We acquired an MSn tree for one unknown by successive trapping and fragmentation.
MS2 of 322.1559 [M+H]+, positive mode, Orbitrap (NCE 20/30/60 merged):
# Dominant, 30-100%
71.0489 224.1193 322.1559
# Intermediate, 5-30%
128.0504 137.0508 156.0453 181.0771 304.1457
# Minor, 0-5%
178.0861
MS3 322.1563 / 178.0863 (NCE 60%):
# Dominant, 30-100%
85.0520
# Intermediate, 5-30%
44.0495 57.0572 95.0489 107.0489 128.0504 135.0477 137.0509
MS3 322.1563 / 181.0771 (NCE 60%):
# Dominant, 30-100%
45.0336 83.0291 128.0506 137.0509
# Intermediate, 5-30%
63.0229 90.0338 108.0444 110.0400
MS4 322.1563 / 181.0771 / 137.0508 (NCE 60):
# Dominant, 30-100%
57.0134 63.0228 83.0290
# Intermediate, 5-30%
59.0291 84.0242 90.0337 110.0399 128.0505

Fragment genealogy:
C16H21FN3O3+, minus C6H9FN2O gives C10H12NO2+
C16H21FN3O3+, minus C7H11NO2 gives C9H10FN2O+, minus C2H4O gives C7H6FN2+
Q: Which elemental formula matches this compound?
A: C16H20FN3O3
Q: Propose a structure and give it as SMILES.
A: Cc1cnc(C(=O)N2CCN(C(=O)C3CCCO3)CC2)c(F)c1
